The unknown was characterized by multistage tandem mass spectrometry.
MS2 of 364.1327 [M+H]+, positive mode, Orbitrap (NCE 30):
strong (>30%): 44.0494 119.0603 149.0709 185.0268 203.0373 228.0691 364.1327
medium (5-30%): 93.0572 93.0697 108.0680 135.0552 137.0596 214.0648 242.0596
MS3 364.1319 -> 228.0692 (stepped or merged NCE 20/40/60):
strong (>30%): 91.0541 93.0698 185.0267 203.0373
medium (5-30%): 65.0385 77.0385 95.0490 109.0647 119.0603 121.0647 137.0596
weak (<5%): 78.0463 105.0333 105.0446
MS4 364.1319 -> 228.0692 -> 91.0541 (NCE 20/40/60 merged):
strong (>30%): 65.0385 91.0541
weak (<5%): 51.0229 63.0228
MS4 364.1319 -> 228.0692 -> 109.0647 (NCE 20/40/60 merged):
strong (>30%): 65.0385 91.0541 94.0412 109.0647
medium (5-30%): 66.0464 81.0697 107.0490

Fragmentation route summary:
C17H22N3O4S+ -(C7H8N2O)-> C10H14NO3S+ -(C3H7NO3S)-> C7H7+
C17H22N3O4S+ -(C7H8N2O)-> C10H14NO3S+ -(C3H5NO2S)-> C7H9O+
1. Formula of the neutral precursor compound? C17H21N3O4S
2. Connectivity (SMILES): Cc1ccc(OC)c(S(=O)(=O)N(C)CC(=O)NCc2ccncc2)c1
